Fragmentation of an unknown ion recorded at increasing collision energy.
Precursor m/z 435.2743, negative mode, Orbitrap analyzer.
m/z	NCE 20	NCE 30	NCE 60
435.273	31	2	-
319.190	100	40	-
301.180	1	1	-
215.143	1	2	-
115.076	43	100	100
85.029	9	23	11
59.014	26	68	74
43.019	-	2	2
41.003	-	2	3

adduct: [M-H]-
fragments: 319.190 C19H27O4-, 85.029 C4H5O2-, 59.014 C2H3O2-
formula: C25H40O6
smiles: CCC(C)(C)C(=O)OC1CC(C)C=C2C=CC(C)C(CCC(O)CC(O)CC(=O)O)C21
name: Simvastatin acid
